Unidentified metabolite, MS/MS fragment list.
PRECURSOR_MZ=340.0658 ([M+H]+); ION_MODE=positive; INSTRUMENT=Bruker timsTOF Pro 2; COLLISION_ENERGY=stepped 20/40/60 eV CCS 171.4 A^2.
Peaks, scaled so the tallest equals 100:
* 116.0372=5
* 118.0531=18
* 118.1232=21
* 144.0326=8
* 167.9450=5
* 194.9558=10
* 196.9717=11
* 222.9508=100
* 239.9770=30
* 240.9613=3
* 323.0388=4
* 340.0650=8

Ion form [M+H]+; neutral M computed as 340.0658 - 1.0073 = 339.0585.
The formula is C14H18BrN3O2 (+0.8 ppm, RDBE 7).
What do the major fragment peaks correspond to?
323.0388 C14H16BrN2O2+, loss of ammonia (H3N)
239.9770 C8H7BrN3O+, loss of C6H12O
222.9508 C8H4BrN2O+, loss of C6H15NO
196.9717 C7H6BrN2+, loss of C7H13NO2
194.9558 C7H4BrN2+, loss of C7H15NO2
144.0326 C8H4N2O+, loss of C6H15BrNO
118.1232 C6H16NO+, loss of C8H3BrN2O
118.0531 C7H6N2+, loss of C7H13BrNO2
116.0372 C7H4N2+, loss of C7H15BrNO2
Substructure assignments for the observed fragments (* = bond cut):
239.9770 *NC(=O)c1c[nH]c2ncc(Br)cc12
222.9508 *C(=O)c1c[nH]c2ncc(Br)cc12
196.9717 *c1c[nH]c2ncc(Br)cc12
194.9558 *c1c[nH]c2ncc(Br)cc12
Structure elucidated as C(=O)(NC(C)(CO)CCC)c1c[nH]c2ncc(Br)cc12; its formula is C14H18BrN3O2.
